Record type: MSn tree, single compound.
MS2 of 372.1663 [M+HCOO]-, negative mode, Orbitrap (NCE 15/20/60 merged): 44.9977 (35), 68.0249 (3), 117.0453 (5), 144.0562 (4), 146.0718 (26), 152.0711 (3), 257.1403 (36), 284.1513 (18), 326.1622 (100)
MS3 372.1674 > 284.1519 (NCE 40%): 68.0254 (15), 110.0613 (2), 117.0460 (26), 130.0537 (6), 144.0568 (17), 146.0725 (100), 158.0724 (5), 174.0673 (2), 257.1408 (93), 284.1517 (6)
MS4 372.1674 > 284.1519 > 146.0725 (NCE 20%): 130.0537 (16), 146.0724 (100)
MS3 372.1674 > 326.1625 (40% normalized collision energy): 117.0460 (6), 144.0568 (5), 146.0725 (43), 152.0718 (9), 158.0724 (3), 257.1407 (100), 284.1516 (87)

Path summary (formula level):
C18H22N5O4- -(C3H4O3)-> C15H18N5O- -(C7H10N2O)-> C8H8N3-
C18H22N5O4- -(CH2O2)-> C17H20N5O2-
What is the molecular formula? C17H21N5O2
Can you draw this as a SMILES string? CC(=O)N1CCCCC1C(=O)NCc1cccc(-n2cncn2)c1
